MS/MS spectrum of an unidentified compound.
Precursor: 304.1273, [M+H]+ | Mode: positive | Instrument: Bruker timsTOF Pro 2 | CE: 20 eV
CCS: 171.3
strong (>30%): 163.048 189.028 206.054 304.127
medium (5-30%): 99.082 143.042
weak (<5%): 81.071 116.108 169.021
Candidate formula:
C13H16F3N3O2
Functional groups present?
urea; pyridine; trifluoromethyl
Predicted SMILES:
FC(F)(F)c1ccc(NC(=O)NC2(C)CCOCC2)cn1
